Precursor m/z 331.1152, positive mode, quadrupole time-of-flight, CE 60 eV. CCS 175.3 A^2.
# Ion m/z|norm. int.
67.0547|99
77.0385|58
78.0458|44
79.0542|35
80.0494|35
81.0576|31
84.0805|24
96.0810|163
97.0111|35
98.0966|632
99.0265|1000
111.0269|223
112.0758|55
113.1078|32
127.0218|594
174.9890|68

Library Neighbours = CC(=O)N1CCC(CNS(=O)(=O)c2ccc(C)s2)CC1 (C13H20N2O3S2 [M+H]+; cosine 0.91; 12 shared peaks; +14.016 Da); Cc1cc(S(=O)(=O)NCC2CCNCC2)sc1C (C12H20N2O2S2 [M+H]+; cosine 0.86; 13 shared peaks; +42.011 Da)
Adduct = [M+H]+
Formula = C14H22N2O3S2
Smiles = CC(=O)N1CCC(CNS(=O)(=O)c2cc(C)c(C)s2)CC1
